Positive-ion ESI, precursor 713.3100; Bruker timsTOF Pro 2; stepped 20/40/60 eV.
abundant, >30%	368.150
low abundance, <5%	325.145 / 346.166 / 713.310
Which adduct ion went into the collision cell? [2M+Na]+
Top-ranked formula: C17H20FN5O2
